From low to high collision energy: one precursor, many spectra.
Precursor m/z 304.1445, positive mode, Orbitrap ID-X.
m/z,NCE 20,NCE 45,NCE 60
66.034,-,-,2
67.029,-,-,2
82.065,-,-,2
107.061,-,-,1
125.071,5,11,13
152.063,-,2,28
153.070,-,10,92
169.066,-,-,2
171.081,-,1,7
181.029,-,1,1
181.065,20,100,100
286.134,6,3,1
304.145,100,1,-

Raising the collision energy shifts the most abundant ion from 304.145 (C19H18N3O+) to 181.065 (C13H9O+).
{"adduct": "[M+H]+", "fragments": "181.065 C13H9O+; 153.070 C12H9+; 152.063 C12H8+", "formula": "C19H17N3O", "smiles": "Cc1cc(C)nc(NC(=O)c2ccc(-c3ccccc3)cc2)n1"}
